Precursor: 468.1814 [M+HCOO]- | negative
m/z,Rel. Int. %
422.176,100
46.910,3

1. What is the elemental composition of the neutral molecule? C20H29N3O5S
2. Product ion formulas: 422.176 C20H28N3O5S-
3. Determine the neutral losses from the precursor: CH2O2 (formic acid from the adduct) to 422.176
4. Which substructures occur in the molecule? amide; lactam; sulfonamide; benzene ring; piperidine
5. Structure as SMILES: CCCN(CCC)C(=O)C1CCN(S(=O)(=O)c2ccc3c(c2)NC(=O)CO3)CC1
6. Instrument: Orbitrap ID-X
7. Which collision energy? NCE 15
